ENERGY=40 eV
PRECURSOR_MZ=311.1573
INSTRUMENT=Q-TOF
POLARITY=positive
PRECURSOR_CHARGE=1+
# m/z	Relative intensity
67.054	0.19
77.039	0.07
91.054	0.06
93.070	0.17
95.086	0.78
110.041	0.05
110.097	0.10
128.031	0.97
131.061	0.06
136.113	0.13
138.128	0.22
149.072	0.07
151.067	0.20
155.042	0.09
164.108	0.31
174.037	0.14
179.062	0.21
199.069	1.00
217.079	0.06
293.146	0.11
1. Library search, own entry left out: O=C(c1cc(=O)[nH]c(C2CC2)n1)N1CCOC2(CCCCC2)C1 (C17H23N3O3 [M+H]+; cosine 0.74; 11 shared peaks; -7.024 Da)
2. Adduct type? [M+H]+
3. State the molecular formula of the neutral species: C16H20F2N2O2
4. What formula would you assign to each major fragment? 199.069 C9H9F2N2O+, 128.031 C6H4F2N+, 95.086 C7H11+
5. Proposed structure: O=C(N1CCOC2(CCCCC2)C1)C(F)(F)c1ccccn1
